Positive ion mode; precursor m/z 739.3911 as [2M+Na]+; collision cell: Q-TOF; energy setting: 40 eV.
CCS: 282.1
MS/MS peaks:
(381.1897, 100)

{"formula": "C19H26N4O3", "fragments": "381.1897 C19H26N4NaO3+"}
